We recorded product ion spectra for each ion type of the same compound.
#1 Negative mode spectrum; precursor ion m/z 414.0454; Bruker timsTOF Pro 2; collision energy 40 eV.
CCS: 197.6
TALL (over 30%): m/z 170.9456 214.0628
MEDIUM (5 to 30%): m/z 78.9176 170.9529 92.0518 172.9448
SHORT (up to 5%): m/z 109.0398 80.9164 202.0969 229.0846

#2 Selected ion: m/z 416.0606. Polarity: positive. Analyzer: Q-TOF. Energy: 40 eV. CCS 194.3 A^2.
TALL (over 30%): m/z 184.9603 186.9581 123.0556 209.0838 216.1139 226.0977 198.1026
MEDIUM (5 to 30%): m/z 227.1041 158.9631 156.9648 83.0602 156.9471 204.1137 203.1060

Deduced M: 415.0527 from 414.0454 as [M-H]-; 415.0533 from 416.0606 as [M+H]+.
{"formula": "C19H18BrN3O3", "fragments": "from the [M-H]- precursor, 214.0628 C11H8N3O2-; 202.0969 C11H12N3O-; 170.9456 C6H4BrO-; 109.0398 C5H5N2O-; 78.9176 Br-", "smiles": "Cc1c(NC(=O)COc2ccc(Br)cc2)c(=O)n(-c2ccccc2)n1C"}
